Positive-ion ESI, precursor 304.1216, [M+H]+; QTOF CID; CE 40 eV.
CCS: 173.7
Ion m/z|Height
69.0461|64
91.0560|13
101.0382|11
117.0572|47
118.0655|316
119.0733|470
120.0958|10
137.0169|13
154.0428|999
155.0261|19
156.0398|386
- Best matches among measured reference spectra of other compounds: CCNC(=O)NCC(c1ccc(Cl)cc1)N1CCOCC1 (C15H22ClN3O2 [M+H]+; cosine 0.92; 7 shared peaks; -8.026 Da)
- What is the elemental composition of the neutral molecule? C16H18ClN3O
- What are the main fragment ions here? 154.0428 C8H9ClN+, 119.0733 C8H9N+, 118.0655 C8H8N+, 117.0572 C8H7N+, 69.0461 C3H5N2+
- Resolved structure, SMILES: N(CC(c1ccc(Cl)cc1)n1ccnc1)C(=O)CCC=C
- Title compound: N-[2-(4-chlorophenyl)-2-(1H-imidazol-1-yl)ethyl]pent-4-enamide
